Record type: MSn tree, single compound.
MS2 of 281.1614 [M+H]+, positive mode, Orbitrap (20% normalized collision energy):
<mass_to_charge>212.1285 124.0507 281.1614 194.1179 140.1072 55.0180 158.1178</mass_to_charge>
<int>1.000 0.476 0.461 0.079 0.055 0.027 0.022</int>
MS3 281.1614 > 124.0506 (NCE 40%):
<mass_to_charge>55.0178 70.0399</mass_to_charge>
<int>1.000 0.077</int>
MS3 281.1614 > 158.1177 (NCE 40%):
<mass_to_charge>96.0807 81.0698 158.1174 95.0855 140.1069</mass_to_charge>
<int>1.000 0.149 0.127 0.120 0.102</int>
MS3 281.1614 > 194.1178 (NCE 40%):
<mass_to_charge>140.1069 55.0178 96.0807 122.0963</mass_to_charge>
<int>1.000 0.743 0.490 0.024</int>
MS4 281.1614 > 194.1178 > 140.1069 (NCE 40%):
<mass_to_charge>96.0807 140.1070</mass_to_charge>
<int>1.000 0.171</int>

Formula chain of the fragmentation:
C13H21N4O3+ -(C8H15NO2)-> C5H6N3O+
C13H21N4O3+ -(C5H5N3O)-> C8H16NO2+
C13H21N4O3+ -(C2H5N3O)-> C11H16NO2+ -(C3H2O)-> C8H14NO+
Composition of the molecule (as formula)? C13H20N4O3
Write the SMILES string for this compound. O=C(O)CCC1CCCN(C(=O)CCn2cncn2)C1
